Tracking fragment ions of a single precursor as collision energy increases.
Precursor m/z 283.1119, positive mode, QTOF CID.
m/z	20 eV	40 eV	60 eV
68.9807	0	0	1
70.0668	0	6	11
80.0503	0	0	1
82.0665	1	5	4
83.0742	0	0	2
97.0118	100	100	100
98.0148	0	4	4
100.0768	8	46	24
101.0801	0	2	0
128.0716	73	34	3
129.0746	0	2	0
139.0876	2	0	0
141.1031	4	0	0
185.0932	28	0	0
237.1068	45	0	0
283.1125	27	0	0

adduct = [M+H]+
formula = C13H18N2O3S
smiles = CN(Cc1cccs1)C(=O)CN1CCCC1C(=O)O
